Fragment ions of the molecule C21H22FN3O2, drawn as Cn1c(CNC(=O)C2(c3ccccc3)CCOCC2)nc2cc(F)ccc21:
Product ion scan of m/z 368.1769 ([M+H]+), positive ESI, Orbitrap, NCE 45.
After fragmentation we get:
strong (>30%): 163.0666 [C9H8FN2+] 161.0961 [C11H13O+] 143.0855 [C11H11+] 131.0855 [C10H11+] 117.0698 [C9H9+] 105.0698 [C8H9+] 91.0541 [C7H7+]
medium (5-30%): 180.0933 [C9H11FN3+] 149.0710 133.1011 [C10H13+] 128.0621 103.0541 [C8H7+] 83.0490 [C5H7O+]
weak (<5%): 133.0649 [C9H9O+] 115.0542 [C9H7+] 105.0334
